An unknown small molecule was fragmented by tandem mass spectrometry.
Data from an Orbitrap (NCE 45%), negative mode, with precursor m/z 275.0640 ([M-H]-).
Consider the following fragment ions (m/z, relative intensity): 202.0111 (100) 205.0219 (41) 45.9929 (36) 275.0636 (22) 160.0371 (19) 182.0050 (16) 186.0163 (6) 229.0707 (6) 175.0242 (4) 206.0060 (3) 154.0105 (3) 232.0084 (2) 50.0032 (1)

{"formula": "C11H11F3N2O3", "name": "flutamide", "smiles": "FC(F)(F)c1cc(NC(=O)C(C)C)ccc1[N+](=O)[O-]"}
